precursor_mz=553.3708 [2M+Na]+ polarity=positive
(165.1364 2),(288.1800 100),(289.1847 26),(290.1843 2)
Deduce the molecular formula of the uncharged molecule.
C13H23N5O
MS2 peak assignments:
288.1800 C13H23N5NaO+
Structural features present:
tertiary amine, urea, piperidine, pyrazole
Which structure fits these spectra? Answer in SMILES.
CN(C)CC1CCN(C(=O)NCc2cc[nH]n2)CC1
Instrument:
Bruker timsTOF Pro 2
Energy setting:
20 eV
CCS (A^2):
244.0
